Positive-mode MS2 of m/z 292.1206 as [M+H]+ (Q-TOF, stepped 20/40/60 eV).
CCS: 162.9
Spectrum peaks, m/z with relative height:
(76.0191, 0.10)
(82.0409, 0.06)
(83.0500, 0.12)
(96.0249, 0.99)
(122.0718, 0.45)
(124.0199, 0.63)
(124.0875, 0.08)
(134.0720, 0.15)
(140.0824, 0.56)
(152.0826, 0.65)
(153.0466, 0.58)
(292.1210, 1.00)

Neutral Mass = 291.1132
Formula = C13H14FN5O2
Smiles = O=C(NCC1CCOC1c1ncn[nH]1)c1ncccc1F
Name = 3-fluoro-N-{[(2S,3S)-2-(1H-1,2,4-triazol-5-yl)oxolan-3-yl]methyl}pyridine-2-carboxamide
